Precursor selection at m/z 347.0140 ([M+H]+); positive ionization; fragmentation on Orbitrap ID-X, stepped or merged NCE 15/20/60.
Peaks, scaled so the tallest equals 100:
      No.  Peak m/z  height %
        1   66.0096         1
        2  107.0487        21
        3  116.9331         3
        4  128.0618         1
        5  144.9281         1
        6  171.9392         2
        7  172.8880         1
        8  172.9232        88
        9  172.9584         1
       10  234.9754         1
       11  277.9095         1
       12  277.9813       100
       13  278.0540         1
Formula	C14H11BrN4O2
Smiles	n1cncn1Cc1ccc(NC(=O)c2ccc(Br)o2)cc1
